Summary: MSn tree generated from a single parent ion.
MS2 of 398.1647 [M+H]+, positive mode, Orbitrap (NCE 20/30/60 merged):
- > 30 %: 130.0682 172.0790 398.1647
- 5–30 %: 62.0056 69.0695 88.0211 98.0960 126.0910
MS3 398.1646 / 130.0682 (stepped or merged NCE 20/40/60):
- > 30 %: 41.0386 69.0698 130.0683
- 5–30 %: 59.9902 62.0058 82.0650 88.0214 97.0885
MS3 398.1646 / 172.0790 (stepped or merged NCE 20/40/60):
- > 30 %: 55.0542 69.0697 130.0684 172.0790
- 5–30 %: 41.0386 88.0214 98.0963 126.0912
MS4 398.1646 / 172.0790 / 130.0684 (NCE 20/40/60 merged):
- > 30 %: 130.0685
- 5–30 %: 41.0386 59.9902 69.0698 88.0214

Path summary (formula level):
C20H24N5O2S+, minus C14H12N4O2 gives C6H12NS+
C20H24N5O2S+, minus C12H10N4O gives C8H14NOS+, minus C2H2O gives C6H12NS+
Question: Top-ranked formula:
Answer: C20H23N5O2S
Question: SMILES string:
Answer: n1nc(-c2ccc(OC)cc2)n2nc(SCC(=O)N3CCC(C)CC3)ccc12
